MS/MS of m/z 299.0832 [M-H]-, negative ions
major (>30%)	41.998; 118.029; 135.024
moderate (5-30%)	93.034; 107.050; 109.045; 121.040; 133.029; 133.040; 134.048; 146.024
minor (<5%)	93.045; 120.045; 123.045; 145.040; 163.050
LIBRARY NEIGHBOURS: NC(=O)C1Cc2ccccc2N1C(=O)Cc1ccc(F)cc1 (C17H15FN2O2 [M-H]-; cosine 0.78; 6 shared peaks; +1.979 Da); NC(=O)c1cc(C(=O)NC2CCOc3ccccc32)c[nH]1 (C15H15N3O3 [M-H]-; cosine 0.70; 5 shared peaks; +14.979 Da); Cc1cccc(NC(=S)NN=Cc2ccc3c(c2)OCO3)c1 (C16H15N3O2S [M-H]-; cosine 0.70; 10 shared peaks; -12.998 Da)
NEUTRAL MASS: 300.0910
CANDIDATE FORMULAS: C16H13FN2O3 (-1.8 ppm), C11H13F5N2O2 (+2.5 ppm), C8H15ClF2N6O2 (-2.8 ppm); 28 CHNOPSFCl formulas within 5 ppm
FORMULA: C16H13FN2O3
PRECURSOR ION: C16H12FN2O3-
FRAGMENTS: 146.024 C8H4NO2-, 118.029 C7H4NO-, 41.998 CNO-
RDBE: 11
SMILES: O=C(Cc1ccc(F)cc1)NN=Cc1ccc2c(c1)OCO2
INSTRUMENT: Orbitrap ID-X
COLLISION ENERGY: 60% (normalized)
